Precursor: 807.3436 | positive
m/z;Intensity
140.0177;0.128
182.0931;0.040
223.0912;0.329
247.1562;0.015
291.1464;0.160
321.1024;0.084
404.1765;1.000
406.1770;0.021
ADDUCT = [2M+H]+
NEUTRAL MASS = 403.1678
FORMULA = C19H25N5O3S
FRAGMENTS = 140.0177 C6H6NOS+
SMILES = CCc1ncc(C(=O)N2CCCC(n3ncc(N4CCOCC4)cc3=O)C2)s1
NAME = 2-[1-(2-ethyl-1,3-thiazole-5-carbonyl)piperidin-3-yl]-5-(morpholin-4-yl)-2,3-dihydropyridazin-3-one
INSTRUMENT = Bruker timsTOF Pro 2
COLLISION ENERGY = 60 eV
CCS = 284.0
